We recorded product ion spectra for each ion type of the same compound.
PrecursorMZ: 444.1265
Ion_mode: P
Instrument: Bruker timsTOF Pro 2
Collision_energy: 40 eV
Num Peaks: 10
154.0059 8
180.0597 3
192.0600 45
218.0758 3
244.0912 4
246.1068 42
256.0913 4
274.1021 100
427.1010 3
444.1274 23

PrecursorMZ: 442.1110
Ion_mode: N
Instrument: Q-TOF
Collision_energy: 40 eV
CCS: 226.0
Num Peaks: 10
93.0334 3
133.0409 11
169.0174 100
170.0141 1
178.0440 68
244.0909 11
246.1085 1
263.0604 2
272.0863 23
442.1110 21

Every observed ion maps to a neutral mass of 443.1192 from 444.1265 as [M+H]+; 443.1183 from 442.1110 as [M-H]-.
Top-ranked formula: C21H22ClN5O2S. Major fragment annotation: from the [M+H]+ precursor, 246.1068 C13H16N3S+; 244.0912 C13H14N3S+; 154.0059 C7H5ClNO+. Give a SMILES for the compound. Cc1sc2ncnc(N3CCC(C(=O)Nc4ccc(C(N)=O)c(Cl)c4)CC3)c2c1C.
